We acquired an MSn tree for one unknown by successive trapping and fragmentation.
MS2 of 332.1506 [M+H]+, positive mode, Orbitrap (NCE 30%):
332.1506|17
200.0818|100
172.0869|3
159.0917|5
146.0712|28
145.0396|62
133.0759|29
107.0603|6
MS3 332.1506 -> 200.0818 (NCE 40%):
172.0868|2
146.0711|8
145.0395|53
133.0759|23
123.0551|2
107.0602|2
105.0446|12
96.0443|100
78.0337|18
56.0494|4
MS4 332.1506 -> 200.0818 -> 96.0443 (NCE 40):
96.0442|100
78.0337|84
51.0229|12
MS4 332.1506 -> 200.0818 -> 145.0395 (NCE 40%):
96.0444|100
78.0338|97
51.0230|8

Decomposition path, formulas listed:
C19H18N5O+ -(C8H8N2)-> C11H10N3O+ -(C3H5N)-> C8H5N2O+
formula	C19H17N5O
smiles	Cc1nc2ccccc2n1C1CN(c2cc(=O)n3ccccc3n2)C1
